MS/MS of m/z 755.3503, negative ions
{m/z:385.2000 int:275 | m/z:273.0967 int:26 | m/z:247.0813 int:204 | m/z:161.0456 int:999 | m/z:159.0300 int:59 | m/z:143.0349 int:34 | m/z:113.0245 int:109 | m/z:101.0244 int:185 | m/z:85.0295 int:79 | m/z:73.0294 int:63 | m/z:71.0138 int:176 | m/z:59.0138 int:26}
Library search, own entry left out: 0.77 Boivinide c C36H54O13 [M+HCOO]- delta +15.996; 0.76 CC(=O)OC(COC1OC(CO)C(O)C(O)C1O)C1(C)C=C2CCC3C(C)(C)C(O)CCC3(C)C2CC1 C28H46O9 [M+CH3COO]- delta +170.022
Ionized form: [M+HCOO]-
Formula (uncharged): C36H54O14
Top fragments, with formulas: 247.0813 C10H15O7-; 161.0456 C6H9O5-; 159.0300 C6H7O5-; 113.0245 C5H5O3-; 101.0244 C4H5O3-; 85.0295 C4H5O2-; 73.0294 C3H5O2-; 71.0138 C3H3O2-
Which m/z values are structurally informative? 113.0245 = hexuronic-acid or hexose ring fragment, 59.0138 = acetate or sugar cross-ring ion
Natural-product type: Terpenoids; Steroids
Any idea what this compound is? Strophanthin K
Putative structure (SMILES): COC1CC(OC2CCC3(C=O)C4CCC5(C)C(C6=CC(=O)OC6)CCC5(O)C4CCC3(O)C2)OC(C)C1OC1OC(CO)C(O)C(O)C1O
Source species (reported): Strophanthus kombe, Adonis tianschanica, Adonis mongolica
Which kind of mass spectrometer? Orbitrap ID-X
Energy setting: NCE 30%
